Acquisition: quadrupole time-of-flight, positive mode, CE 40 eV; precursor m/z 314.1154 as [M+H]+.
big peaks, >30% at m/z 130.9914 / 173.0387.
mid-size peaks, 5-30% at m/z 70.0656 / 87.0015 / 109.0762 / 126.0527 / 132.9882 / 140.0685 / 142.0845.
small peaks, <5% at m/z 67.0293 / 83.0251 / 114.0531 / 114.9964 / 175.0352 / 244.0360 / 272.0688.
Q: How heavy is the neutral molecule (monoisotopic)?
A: 313.1072
Q: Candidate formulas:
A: C14H20NO5P (+0.7 ppm), C13H22ClF2NOS (+0.8 ppm), C19H14F3N (+0.9 ppm), C11H18F3N3O2S (+3.0 ppm), C9H15N9O2S (+3.8 ppm); 42 CHNOPSFCl formulas within 10 ppm
Q: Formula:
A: C11H18F3N3O2S
Q: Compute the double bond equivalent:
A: 3
Q: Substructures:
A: sulfonamide, imidazole, trifluoromethyl
Q: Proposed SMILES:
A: CCN(CCC(F)(F)F)S(=O)(=O)c1cn(C(C)C)cn1
